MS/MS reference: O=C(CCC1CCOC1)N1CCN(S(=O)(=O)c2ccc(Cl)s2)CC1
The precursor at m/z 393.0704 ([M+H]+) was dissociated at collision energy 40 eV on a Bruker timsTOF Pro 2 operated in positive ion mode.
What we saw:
79.055/24%  81.071/58%  83.050/100%  85.029/7%  85.077/17%  97.065/5%  109.065/9%  127.077/6%  144.951/10%  149.037/30%  180.919/9%  267.002/78%
Ion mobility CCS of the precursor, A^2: 184.2
